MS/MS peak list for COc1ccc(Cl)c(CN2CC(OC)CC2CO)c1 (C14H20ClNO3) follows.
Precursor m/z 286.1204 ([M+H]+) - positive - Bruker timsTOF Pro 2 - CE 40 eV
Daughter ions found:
BIG PEAKS (>30%): 155.0265 [C8H8ClO+]. MID-SIZE PEAKS (5-30%): 91.0544 [C7H7+] 125.0156 [C7H6Cl+]. SMALL PEAKS (<5%): 89.0391 [C7H5+].
CCS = 160.9
